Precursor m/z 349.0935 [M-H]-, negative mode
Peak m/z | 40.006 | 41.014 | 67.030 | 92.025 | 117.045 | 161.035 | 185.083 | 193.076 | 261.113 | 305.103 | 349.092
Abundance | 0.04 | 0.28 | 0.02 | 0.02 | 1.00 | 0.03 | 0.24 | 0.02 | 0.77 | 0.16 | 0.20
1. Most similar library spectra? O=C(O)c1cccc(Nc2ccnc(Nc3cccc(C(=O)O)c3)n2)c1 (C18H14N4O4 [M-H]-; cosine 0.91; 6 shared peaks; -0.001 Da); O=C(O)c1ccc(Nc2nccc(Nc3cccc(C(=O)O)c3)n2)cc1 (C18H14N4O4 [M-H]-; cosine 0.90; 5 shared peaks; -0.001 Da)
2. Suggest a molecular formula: C18H14N4O4
3. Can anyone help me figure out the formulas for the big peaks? 305.103 C17H13N4O2-, 261.113 C16H13N4-
4. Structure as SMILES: O=C(O)c1ccc(Nc2ccnc(Nc3cccc(C(=O)O)c3)n2)cc1
5. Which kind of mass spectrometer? Orbitrap ID-X, MSn scans merged into one pseudo-MS2
6. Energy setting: NCE 20/30/40/60 merged
